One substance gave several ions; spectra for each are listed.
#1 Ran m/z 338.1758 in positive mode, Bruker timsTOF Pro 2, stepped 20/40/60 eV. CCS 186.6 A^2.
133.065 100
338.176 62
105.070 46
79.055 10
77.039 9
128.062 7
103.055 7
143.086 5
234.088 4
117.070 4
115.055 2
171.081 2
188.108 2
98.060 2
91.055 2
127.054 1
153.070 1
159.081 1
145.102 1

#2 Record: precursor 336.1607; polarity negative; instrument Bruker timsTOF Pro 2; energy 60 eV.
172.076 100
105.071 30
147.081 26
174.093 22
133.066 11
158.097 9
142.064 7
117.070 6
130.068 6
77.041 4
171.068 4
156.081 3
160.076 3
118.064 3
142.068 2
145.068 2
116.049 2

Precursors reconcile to 337.1685 from 338.1758 as [M+H]+, 337.1680 from 336.1607 as [M-H]-.
FORMULA: C21H23NO3
FRAGMENTS: from the [M-H]- precursor, 174.093 C11H12NO-; 172.076 C11H10NO-; 147.081 C10H11O-; 133.066 C9H9O-; 105.071 C8H9-
SMILES: Cc1ccc(C(=O)N2CCC(c3ccccc3C(=O)O)CC2)cc1C
